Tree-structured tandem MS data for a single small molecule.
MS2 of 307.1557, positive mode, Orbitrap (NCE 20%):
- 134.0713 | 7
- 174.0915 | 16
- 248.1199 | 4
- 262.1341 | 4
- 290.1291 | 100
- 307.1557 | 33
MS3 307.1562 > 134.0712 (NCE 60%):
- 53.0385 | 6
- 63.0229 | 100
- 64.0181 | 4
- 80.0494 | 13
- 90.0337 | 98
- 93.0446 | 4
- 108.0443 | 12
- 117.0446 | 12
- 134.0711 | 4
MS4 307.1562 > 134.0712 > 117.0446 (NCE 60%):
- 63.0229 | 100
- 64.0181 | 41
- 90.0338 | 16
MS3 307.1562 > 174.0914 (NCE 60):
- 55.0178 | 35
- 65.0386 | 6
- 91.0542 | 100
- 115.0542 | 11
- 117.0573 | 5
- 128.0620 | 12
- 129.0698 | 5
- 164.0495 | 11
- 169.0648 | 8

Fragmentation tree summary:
C18H19N4O+ -(C11H11NO)-> C7H8N3+ -(H3N)-> C7H5N2+
C18H19N4O+ -(C7H7N3)-> C11H12NO+
ADDUCT	[M+H]+
FORMULA	C18H18N4O
SMILES	Cc1cc(NC2CCC(=O)NC2c2ccccc2)ncc1C#N
